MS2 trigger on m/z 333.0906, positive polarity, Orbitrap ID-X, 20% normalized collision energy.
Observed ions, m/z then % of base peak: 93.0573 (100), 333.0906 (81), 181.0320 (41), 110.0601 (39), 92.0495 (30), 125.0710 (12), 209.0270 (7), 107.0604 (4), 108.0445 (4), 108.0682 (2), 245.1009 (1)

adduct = [M+H]+
formula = C16H16N2O4S
smiles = O=C(NOCc1cccnc1)C1CCS(=O)(=O)c2ccccc21
